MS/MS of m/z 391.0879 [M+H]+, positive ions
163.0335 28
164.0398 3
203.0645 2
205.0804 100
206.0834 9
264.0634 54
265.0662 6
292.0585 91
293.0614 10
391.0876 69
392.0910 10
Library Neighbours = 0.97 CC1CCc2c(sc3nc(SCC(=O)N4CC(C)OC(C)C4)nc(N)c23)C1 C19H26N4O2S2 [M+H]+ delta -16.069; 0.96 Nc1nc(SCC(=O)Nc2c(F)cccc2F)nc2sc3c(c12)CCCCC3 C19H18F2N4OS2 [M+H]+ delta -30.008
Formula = C15H17F3N4OS2
Precursor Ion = C15H18F3N4OS2+
Rdbe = 8
Groups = amide; thioether; thiophene; pyrimidine; trifluoromethyl
Smiles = CC1CCc2c(sc3nc(SCC(=O)NCC(F)(F)F)nc(N)c23)C1
Instrument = Bruker timsTOF Pro 2
Collision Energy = 20/40/60 eV combined
Ccs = 188.7
